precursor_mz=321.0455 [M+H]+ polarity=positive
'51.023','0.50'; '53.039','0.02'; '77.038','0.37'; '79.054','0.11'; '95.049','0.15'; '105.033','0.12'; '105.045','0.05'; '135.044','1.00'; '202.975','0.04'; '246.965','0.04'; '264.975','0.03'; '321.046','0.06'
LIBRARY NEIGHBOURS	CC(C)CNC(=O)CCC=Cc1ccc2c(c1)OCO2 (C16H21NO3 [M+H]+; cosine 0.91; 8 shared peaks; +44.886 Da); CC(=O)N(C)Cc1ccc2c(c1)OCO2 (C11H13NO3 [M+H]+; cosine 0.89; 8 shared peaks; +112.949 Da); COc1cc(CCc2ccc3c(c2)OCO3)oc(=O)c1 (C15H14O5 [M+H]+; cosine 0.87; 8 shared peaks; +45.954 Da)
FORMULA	C15H13ClN2O2S
FRAGMENTS	135.044 C8H7O2+, 95.049 C6H7O+, 77.038 C6H5+
RDBE	10
SMILES	S=C(NCc1ccc2c(c1)OCO2)Nc1ccc(Cl)cc1
NAME	1-(1,3-benzodioxol-5-ylmethyl)-3-(4-chlorophenyl)thiourea
INSTRUMENT	Orbitrap ID-X, MSn scans merged into one pseudo-MS2
COLLISION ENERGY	stepped or merged NCE 15/20/40/60
